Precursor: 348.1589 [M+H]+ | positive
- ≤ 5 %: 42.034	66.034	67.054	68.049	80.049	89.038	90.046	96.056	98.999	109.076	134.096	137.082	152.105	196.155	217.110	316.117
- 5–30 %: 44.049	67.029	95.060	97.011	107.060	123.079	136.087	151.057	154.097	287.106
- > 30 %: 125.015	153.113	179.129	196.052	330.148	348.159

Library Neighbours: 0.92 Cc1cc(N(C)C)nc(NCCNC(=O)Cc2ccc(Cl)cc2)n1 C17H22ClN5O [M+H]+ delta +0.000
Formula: C22H21NO3
Neutral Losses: H2O (water) to 330.148
Groups: tertiary amine, benzene ring
Smiles: Cc1c(Cc2ccccc2)c(=O)oc2c3c(ccc12)OCN(C1CC1)C3
Name: 3-benzyl-9-cyclopropyl-4-methyl-9,10-dihydro-2H,8H-chromeno[8,7-e][1,3]oxazin-2-one
Instrument: Orbitrap ID-X, MSn scans merged into one pseudo-MS2
Collision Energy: NCE 20/40/45/60 merged
